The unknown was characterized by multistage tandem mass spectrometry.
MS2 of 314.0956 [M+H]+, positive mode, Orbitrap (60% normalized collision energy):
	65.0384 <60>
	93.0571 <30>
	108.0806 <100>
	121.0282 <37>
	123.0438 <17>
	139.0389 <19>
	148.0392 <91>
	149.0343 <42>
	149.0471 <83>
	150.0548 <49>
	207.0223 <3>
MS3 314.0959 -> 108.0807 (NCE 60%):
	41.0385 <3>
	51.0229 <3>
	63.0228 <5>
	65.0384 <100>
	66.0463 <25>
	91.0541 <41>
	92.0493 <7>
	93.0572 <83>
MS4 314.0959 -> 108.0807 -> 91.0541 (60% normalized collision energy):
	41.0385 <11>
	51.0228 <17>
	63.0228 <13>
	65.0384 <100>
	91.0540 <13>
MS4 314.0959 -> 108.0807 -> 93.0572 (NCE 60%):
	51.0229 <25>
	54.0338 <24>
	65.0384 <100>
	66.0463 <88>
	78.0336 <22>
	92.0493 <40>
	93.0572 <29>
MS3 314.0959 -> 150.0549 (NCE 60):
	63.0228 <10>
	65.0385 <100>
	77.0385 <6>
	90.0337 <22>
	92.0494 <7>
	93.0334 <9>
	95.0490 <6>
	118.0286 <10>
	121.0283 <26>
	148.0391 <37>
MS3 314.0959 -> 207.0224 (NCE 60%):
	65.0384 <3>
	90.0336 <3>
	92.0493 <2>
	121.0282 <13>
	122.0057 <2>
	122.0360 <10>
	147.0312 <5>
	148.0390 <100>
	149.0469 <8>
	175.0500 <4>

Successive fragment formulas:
C16H16N3O2S+ -(C9H6N2O2S)-> C7H10N+ -(H3N)-> C7H7+
C16H16N3O2S+ -(C9H6N2O2S)-> C7H10N+ -(CH3)-> C6H7N+
C16H16N3O2S+ -(C8H8N2S)-> C8H8NO2+
C16H16N3O2S+ -(C7H9N)-> C9H7N2O2S+
- Give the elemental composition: C16H15N3O2S
- Structure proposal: Cc1cccc(NC(=S)NN=Cc2ccc3c(c2)OCO3)c1
- What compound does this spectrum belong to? 1,3-benzodioxole-5-carbaldehyde N-(3-methylphenyl)thiosemicarbazone
